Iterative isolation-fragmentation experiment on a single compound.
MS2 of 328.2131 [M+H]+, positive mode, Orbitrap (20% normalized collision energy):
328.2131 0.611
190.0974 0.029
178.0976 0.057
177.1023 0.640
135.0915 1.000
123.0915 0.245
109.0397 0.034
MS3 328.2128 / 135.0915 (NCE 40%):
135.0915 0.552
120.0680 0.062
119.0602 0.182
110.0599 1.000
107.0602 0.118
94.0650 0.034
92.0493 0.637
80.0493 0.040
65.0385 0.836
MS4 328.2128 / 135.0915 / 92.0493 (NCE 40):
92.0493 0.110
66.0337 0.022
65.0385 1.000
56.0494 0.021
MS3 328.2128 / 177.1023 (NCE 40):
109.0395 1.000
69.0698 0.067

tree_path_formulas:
C18H26N5O+, minus C10H15N3O gives C8H11N2+, minus C2H5N gives C6H6N+
C18H26N5O+, minus C8H13N3 gives C10H13N2O+
What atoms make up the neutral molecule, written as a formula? C18H25N5O. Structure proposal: Cc1c(C(=O)NCc2ncccc2N(C)C)cnn1C1CCCC1.
